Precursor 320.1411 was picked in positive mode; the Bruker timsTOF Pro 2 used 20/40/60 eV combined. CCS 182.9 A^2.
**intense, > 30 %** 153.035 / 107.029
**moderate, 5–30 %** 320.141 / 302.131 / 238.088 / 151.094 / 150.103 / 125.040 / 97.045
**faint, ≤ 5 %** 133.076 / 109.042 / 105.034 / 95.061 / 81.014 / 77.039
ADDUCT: [M+H]+
PRECURSOR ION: C16H19FN3O3+
FRAGMENTS: 153.035 C8H6FO2+, 150.103 C8H12N3+, 107.029 C7H4F+
DIAGNOSTIC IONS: 105.034 = benzoyl; 77.039 = phenyl
FORMULA: C16H18FN3O3
SMILES: Cn1cc(C2OCCC2NC(=O)c2ccc(CO)c(F)c2)cn1
